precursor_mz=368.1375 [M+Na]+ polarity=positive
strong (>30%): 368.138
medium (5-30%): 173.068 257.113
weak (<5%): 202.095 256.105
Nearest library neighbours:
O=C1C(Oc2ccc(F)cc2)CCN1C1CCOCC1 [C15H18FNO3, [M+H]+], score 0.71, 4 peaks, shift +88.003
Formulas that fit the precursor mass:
C18H20FN3O3 (-1.7 ppm), C13H29ClFN3S2 (+2.1 ppm), C20H24ClNO2 (-3.7 ppm); 30 CHNOPSFCl formulas within 5 ppm
Best-fit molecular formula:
C18H20FN3O3
Proposed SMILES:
Cc1ccc(=O)n(CC2CN(C(=O)C(C)Oc3ccccc3F)C2)n1
Which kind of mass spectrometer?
Orbitrap ID-X
CE:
stepped or merged NCE 20/30/60
